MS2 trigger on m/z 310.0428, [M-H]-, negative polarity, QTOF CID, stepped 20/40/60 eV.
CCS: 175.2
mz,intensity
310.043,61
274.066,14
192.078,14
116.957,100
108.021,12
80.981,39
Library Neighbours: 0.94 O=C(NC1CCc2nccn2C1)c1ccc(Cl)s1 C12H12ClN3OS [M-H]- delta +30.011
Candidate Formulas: C9H17Cl2F2NO4 (-0.6 ppm), C13H14ClN3O2S (+1.8 ppm), C10H13Cl2F2N5 (-4.9 ppm), C8H14FN5O3S2 (-6.9 ppm), C10H9F4N3O4 (-9.1 ppm); 70 CHNOPSFCl formulas within 10 ppm
Formula: C13H14ClN3O2S
Fragments: 274.066 C13H12N3O2S-, 192.078 C9H10N3O2-, 116.957 C4H2ClS-, 108.021 C4H2N3O-, 80.981 C4HS-
Smiles: O=C(Nc1cnn(CC2CCCO2)c1)c1ccc(Cl)s1
